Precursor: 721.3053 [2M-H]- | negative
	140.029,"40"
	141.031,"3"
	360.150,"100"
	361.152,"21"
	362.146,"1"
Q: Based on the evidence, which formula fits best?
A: C17H23N5O2S
Q: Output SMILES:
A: COc1ccc(C(CNC(=O)Nc2nnc(C3CC3)s2)N(C)C)cc1
Q: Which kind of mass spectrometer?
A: Bruker timsTOF Pro 2
Q: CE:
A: 40 eV
Q: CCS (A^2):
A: 258.3
